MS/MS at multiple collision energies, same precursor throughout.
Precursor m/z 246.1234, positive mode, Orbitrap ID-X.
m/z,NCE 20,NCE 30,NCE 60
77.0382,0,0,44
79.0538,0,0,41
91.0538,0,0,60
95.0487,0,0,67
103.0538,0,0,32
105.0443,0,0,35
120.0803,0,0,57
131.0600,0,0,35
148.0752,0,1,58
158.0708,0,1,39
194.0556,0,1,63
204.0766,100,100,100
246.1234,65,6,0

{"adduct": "[M+H]+", "formula": "C13H15N3O2", "smiles": "CC(C)n1ncc2c(C(=O)O)cc(C3CC3)nc21"}
